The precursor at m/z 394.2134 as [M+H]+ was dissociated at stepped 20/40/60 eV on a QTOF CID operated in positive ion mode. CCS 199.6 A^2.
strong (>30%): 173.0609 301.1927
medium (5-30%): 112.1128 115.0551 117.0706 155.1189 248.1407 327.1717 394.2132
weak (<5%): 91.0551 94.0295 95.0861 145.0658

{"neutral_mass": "393.2052", "formula": "C23H27N3O3", "smiles": "Cc1c(C(=O)NCCC2CCCN(C(=O)c3ccc[nH]3)C2)oc2c(C)cccc12"}
